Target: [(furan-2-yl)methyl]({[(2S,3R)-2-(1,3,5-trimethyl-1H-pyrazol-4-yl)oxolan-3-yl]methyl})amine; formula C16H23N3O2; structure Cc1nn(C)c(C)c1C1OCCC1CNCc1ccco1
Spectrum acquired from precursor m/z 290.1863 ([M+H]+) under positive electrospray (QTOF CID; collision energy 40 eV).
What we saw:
[
- 81.034 <1.00> C5H5O+
- 98.071 <0.02>
- 109.076 <0.02> C6H9N2+
- 110.059 <0.05> C6H8NO+
- 110.085 <0.02> C6H10N2+
- 111.092 <0.20> C6H11N2+
- 123.092 <0.06> C7H11N2+
- 135.091 <0.07> C8H11N2+
- 137.107 <0.10> C8H13N2+
- 139.087 <0.05> C7H11N2O+
- 150.117 <0.08> C9H14N2+
- 151.124 <0.17> C9H15N2+
- 163.123 <0.04> C10H15N2+
- 179.118 <0.08> C10H15N2O+
- 181.133 <0.35> C10H17N2O+
]
CCS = 164.0
